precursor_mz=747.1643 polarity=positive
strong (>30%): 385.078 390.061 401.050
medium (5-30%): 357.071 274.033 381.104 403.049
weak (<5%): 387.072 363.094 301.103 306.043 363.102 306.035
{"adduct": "[2M+Na]+", "formula": "C16H18N4O2S2", "rdbe": "10", "groups": "amide, thiophene", "smiles": "C=CCNC(=O)c1c(NC(=O)c2snnc2C)sc2c1CCCC2", "instrument": "Bruker timsTOF Pro 2", "collision_energy": "20/40/60 eV combined", "ccs": "290.8"}
